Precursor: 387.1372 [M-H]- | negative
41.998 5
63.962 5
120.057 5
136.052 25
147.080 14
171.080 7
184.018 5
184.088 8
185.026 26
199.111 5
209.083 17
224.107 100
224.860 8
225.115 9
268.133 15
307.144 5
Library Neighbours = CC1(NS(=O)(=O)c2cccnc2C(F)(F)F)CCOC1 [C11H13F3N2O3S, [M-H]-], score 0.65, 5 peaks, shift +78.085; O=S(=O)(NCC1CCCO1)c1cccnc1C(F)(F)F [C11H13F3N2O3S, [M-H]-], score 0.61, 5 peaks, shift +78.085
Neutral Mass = 388.1457
Formula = C20H24N2O4S
Diagnostic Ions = 41.998 = cyanate
Smiles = COc1c(C)cc(S(=O)(=O)Nc2ccc(CC(=O)NC3CC3)cc2)cc1C
Instrument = Orbitrap ID-X
Collision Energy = 60% (normalized)
